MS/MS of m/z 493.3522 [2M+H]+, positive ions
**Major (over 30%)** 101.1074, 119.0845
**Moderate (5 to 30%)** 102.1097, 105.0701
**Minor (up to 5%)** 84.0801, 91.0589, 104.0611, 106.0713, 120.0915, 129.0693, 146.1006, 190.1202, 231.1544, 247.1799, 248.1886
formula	C15H22N2O
smiles	C1C(C)NCCN1C(=O)CCc1cccc(C)c1
instrument	Bruker timsTOF Pro 2
collision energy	60 eV
ccs	218.4
